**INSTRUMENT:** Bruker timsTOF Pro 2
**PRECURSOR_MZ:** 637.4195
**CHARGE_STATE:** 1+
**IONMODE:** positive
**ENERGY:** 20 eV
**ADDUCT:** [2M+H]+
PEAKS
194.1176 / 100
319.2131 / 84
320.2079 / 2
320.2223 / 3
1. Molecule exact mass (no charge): 318.2056
2. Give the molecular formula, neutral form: C17H26N4O2
3. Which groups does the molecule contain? amide, piperidine, pyrazole
4. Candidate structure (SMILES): CCCc1cc(NC(=O)C2CCCCN2C(=O)C2CC2C)n[nH]1
